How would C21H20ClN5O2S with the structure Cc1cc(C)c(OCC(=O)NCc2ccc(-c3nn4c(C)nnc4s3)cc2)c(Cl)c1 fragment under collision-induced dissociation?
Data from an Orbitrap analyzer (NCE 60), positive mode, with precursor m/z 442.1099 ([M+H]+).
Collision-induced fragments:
104.0493:6[C7H6N+] 115.0197:8 116.0493:11[C8H6N+] 131.0602:100 145.0759:12 148.0214:2 197.0820:7 229.0540:4[C11H9N4S+] 230.0619:10 244.0649:3[C11H10N5S+] 257.0490:4[C12H9N4OS+]
